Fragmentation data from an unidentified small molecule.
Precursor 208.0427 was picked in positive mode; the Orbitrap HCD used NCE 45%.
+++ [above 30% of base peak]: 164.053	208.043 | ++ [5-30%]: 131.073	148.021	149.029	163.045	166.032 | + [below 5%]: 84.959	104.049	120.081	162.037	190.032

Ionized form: [M+H]+. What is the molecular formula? C10H9NO2S. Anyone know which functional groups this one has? carboxylic acid, pyridine, thiophene. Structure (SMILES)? Cc1cc(C)c2cc(C(=O)O)sc2n1.
